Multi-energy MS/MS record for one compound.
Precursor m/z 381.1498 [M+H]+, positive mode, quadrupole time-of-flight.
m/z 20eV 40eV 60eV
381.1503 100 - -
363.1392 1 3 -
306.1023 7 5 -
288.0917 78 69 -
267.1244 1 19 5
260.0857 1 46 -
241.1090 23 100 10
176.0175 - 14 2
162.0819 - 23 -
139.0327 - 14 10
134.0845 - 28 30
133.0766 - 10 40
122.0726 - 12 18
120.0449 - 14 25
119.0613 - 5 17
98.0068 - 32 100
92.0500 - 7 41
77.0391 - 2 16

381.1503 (C19H21N6OS+) rules the low-energy spectrum, and 98.0068 (C4H4NS+) rules the high-energy one.
1. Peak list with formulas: 288.0917 C13H14N5OS+; 267.1244 C15H15N4O+; 241.1090 C13H13N4O+; 139.0327 C6H7N2S+; 134.0845 C8H10N2+; 133.0766 C8H9N2+; 122.0726 C6H8N3+; 120.0449 C7H6NO+
2. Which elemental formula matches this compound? C19H20N6OS
3. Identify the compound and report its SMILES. O=C(Nc1ccccc1)c1ccc(N2CCN(Cc3cscn3)CC2)nn1
